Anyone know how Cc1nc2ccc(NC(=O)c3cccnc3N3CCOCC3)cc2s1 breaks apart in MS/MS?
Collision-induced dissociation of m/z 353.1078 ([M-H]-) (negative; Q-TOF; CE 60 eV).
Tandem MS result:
peakList = [(92.050,76),(93.046,66,"C5H5N2-"),(94.030,1000),(107.061,125,"C6H7N2-"),(117.045,59,"C7H5N2-"),(119.061,170,"C7H7N2-"),(131.061,24,"C8H7N2-"),(136.023,56,"C7H6NS-"),(148.009,21,"C7H4N2S-"),(163.033,256,"C8H7N2S-")]
